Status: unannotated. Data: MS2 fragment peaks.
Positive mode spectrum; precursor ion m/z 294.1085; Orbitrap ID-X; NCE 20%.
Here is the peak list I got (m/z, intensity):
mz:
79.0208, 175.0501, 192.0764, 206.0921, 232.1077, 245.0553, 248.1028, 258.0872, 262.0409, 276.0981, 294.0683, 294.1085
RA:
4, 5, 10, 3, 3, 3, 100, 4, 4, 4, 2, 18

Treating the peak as [M+H]+ leaves a neutral of 294.1085 - 1.0073 = 293.1012 Da.
Neutral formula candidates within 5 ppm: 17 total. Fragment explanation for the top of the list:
C13H15N3O5 +0.2 ppm, 89%
C12H21FNO2PS -0.8 ppm, 82%
C11H17F2N3O2S +0.9 ppm, 82%
The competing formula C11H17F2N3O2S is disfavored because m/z 232.1077, explained by C13H15N3O5 as C12H14N3O2+, is not a subformula ion of it.
C13H15N3O5 is favoured by the fragmentation data (+0.2 ppm; RDBE 8).
Subformula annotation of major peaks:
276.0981 C13H14N3O4+, loss of water (H2O)
258.0872 C13H12N3O3+, loss of two waters (H4O2)
248.1028 C12H14N3O3+, loss of formic acid (or H2O + CO) (CH2O2)
245.0553 C12H9N2O4+, loss of CH7NO
206.0921 C10H12N3O2+, loss of C3H4O3
192.0764 C9H10N3O2+, loss of C4H6O3
175.0501 C9H7N2O2+, loss of C4H9NO3
These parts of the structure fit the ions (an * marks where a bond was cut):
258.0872 *C(=O)C(*)(C)CNC(=O)c1cc(C)nc2onc(C)c12
248.1028 *C(C)(O)CNC(=O)c1cc(C)nc2onc(C)c12
206.0921 *CNC(=O)c1cc(C)nc2onc(C)c12
192.0764 *NC(=O)c1cc(C)nc2onc(C)c12
Annotation: c1c(C)nc2onc(C)c2c1C(=O)NCC(C)(O)C(=O)O, C13H15N3O5
